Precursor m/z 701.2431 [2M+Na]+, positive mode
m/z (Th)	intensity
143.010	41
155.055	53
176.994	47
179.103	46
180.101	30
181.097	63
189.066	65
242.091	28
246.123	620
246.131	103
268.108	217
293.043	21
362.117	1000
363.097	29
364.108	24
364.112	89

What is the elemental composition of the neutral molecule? C15H21N3O4S
Which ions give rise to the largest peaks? 189.066 C10H9N2O2+
rdbe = 7
Structure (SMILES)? CCn1c(=O)[nH]c2ccc(C(=O)N(C)CCS(=O)(=O)CC)cc21
Which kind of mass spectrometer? Bruker timsTOF Pro 2
Collision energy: 60 eV
Collision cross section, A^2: 250.5
